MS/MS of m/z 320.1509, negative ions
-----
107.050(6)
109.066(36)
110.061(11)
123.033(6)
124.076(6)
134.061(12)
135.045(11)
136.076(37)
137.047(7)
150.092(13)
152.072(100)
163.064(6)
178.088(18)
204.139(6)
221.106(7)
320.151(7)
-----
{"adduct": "[M-H]-", "candidate_formulas": "C10H23N7O3S (-0.4 ppm), C17H23NO5 (+1.7 ppm), C21H23NS (+9.5 ppm); 26 CHNOPSFCl formulas within 10 ppm", "formula": "C17H23NO5", "fragments": "178.088 C10H12NO2-, 152.072 C8H10NO2-, 150.092 C9H12NO-, 136.076 C8H10NO-, 109.066 C7H9O-", "rdbe": "7", "groups": "carboxylic acid, amide, furan", "smiles": "CC(C)c1occc1C(=O)NC1CCOC2(C1)CC(C(=O)O)C2", "name": "8-[2-(propan-2-yl)furan-3-amido]-5-oxaspiro[3.5]nonane-2-carboxylic acid", "instrument": "Bruker timsTOF Pro 2", "collision_energy": "40 eV", "ccs": "193.0"}
